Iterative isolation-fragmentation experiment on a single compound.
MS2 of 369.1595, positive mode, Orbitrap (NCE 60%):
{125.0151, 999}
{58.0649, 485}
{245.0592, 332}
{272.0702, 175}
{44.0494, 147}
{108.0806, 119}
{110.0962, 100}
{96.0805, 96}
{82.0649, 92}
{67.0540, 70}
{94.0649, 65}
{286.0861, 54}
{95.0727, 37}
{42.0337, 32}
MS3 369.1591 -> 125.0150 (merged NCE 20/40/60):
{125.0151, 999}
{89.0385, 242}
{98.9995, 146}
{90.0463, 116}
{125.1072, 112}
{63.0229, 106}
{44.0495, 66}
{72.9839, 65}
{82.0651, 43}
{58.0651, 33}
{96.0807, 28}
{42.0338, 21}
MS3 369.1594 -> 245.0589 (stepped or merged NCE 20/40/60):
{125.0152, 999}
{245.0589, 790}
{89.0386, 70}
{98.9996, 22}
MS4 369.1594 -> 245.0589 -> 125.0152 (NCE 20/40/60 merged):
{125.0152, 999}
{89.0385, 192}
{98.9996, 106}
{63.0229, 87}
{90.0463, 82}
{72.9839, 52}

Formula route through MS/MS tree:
C19H22ClN6+ -(C12H16N6)-> C7H6Cl+
C19H22ClN6+ -(C7H12N2)-> C12H10ClN4+ -(C5H4N4)-> C7H6Cl+
Selected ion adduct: [M+H]+. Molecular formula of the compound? C19H21ClN6. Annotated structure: c1(Cn2ncc3c(N4CC5CN(C)CC5C4)ncnc32)cccc(Cl)c1.
